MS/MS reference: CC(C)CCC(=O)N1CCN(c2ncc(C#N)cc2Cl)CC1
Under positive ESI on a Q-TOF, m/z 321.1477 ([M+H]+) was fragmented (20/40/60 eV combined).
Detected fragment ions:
'79.0548': 2 = C6H7+
'81.0706': 11 = C6H9+
'99.0810': 3 = C6H11O+
'136.9905': 3 = C6H2ClN2+
'144.0561': 3 = C8H6N3+
'153.0220': 7 = C7H6ClN2+
'154.0179': 5 = C6H5ClN3+
'180.0330': 70 = C8H7ClN3+
'223.0756': 100 = C10H12ClN4+
'321.1486': 13 = C16H22ClN4O+
CCS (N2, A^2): 182.8
